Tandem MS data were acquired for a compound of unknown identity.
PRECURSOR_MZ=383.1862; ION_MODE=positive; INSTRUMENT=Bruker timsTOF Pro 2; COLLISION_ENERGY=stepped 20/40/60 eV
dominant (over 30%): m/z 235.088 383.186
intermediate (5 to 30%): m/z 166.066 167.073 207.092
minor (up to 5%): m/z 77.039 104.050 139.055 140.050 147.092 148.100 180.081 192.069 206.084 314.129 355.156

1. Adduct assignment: [M+H]+
2. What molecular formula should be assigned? C24H22N4O
3. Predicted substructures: amide, benzene ring, pyridine, pyrrolidine, imidazole
4. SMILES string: Cc1nc2cc(C(=O)N3CCCC3c3ccncc3)ccc2n1-c1ccccc1
